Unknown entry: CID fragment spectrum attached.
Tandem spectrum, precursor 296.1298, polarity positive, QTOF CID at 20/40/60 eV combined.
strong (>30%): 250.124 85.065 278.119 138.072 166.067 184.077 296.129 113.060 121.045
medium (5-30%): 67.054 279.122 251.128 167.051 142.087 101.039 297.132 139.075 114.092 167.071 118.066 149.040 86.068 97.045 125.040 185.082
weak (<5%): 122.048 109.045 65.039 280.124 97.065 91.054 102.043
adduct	[M+H]+
neutral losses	H2O (water) to 278.119, CH2O2 (formic acid (or H2O + CO)) to 250.124
formula	C15H18FNO4
smiles	O=C(NCC(C(=O)O)c1ccc(F)cc1)C1CCOCC1
